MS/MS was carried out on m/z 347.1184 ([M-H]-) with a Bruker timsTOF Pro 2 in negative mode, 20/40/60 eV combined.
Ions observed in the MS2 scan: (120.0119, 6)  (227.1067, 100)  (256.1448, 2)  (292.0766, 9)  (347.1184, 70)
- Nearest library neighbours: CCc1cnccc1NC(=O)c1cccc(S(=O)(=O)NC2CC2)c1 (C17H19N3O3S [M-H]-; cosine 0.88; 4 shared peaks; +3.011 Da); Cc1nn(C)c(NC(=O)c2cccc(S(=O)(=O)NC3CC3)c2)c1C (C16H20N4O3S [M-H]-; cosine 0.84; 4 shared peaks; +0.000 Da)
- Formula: C16H20N4O3S
- Precursor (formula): C16H19N4O3S-
- What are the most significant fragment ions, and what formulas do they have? 292.0766 C13H14N3O3S-, 120.0119 C3H6NO2S-
- Predicted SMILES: Cc1cc(NC(=O)c2cc(S(=O)(=O)NC3CC3)ccc2C)n(C)n1
- Compound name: 5-(cyclopropylsulfamoyl)-N-(1,3-dimethyl-1H-pyrazol-5-yl)-2-methylbenzamide
